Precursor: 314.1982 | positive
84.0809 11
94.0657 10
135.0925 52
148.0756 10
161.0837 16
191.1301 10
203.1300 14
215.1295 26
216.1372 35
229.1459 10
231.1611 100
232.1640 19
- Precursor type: [M+H]+
- Monoisotopic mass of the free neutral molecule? 313.1903
- Formulas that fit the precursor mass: C14H24FN5O2 (-1.5 ppm), C17H23N5O (+2.1 ppm), C9H27N7O3S (+4.2 ppm), C11H28ClN5O3 (+9.1 ppm); 17 CHNOPSFCl formulas within 10 ppm
- Molecular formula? C17H23N5O
- Product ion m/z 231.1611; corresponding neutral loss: C4H5NO
- Which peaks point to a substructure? 84.0809 = tetrahydropyridinium (piperidine type)
- Suggested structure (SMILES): n1oc(C)cc1C1CCCN1c1cc(N2CCCCC2)ncn1
- Instrument: Bruker timsTOF Pro 2
- Energy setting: 60 eV
- Collision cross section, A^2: 177.3
